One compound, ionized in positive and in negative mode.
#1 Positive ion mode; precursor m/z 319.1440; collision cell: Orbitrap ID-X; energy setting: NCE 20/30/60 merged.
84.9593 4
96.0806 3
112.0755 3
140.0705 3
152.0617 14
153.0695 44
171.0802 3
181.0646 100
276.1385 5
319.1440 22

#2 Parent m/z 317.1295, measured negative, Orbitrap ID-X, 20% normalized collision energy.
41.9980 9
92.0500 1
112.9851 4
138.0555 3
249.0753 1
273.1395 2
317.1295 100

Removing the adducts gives 318.1367 from 319.1440 as [M+H]+; 318.1368 from 317.1295 as [M-H]-.
- Which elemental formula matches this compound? C20H18N2O2
- Which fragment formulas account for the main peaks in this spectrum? from the [M+H]+ precursor, 181.0646 C13H9O+, 153.0695 C12H9+, 152.0617 C12H8+
- Structure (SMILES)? O=C(Nc1onc2c1CCCC2)c1ccc(-c2ccccc2)cc1
